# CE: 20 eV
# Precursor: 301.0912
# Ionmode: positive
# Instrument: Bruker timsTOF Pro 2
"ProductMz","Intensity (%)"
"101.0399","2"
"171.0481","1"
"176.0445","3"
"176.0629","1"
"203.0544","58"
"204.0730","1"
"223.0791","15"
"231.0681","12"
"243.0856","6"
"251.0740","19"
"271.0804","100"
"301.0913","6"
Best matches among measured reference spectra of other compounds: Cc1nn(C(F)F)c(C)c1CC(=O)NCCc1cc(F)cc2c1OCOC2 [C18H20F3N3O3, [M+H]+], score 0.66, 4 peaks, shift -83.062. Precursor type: [M+H-CH3OH]+. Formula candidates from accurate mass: C14H19F2N2O3P (0.0 ppm), C13H15F3N4O3 (+1.5 ppm), C12H20ClF3N2O3 (-4.0 ppm), C14H24Cl2F2O2 (-6.0 ppm), C16H22F2OS2 (+6.4 ppm); 73 CHNOPSFCl formulas within 10 ppm. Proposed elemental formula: C13H15F3N4O3. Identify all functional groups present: methoxy, pyrazole, trifluoromethyl. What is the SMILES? COC1(c2nc(-c3cn(C)nc3C(F)(F)F)no2)CCOCC1.
